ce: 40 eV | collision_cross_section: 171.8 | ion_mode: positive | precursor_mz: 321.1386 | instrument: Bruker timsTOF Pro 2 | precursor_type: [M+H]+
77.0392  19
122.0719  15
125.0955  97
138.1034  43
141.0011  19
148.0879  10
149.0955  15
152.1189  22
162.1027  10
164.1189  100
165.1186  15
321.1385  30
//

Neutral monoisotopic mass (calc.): 320.1307
Calculated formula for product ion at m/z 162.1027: C9H12N3+
What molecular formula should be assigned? C15H20N4O2S
SMILES: CC(C)c1nnc2n1CC(NS(=O)(=O)c1ccccc1)CC2
